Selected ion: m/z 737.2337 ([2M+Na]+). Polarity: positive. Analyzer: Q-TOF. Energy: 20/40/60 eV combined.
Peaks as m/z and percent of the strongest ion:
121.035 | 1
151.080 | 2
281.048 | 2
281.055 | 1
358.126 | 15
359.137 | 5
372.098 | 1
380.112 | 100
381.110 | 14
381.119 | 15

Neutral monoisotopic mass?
357.1212
Elemental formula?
C19H19NO6
